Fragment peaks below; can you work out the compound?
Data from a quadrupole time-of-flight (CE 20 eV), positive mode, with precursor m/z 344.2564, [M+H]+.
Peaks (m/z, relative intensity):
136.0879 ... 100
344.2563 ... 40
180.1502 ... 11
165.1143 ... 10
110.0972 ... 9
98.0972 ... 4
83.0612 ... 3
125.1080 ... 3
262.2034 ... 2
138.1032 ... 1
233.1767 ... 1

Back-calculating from [M+H]+, 344.2564 - 1.0073 yields a neutral mass of 343.2491 Da.
10 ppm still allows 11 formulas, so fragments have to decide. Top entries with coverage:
C15H30FN7O -1.3 ppm, 98%
C18H29N7 +2.0 ppm, 100%
C22H33NO2 -5.8 ppm, 93%
C15H33N7S -7.8 ppm, 98%
C19H34FNO3 -9.2 ppm, 93%
Best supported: C18H29N7, mass error +2.0 ppm, RDBE 8.
So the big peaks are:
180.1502 C10H18N3+, loss of C8H12N4
165.1143 C8H13N4+, loss of C10H17N3
136.0879 C7H10N3+, loss of C11H20N4
125.1080 C7H13N2+, loss of C11H17N5
110.0972 C7H12N+, loss of C11H18N6
98.0972 C6H12N+, loss of C12H18N6
83.0612 C4H7N2+, loss of C14H23N5
Cleavage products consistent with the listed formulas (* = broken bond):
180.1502 *C1CCCN(C)C1c1cncn1C
165.1143 *CNCc1cnc(N(C)C)nc1
136.0879 *Cc1cnc(N(C)C)nc1
125.1080 *NCC1CCCN(C)C1*
The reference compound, CN(C)c1ncc(CNCC2CCCN(C)C2c2cncn2C)cn1, has the formula C18H29N7.
